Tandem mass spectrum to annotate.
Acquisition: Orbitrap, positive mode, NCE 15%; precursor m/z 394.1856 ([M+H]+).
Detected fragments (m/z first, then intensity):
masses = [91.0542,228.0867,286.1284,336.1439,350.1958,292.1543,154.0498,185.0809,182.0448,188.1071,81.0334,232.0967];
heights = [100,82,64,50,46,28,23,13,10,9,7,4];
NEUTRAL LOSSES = CO2 (carbon dioxide) to 350.1958
FORMULA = C20H27NO7
SMILES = CCOC(=O)COC1CC(NC(=O)OCc2ccccc2)C2OC(C)(C)OC12
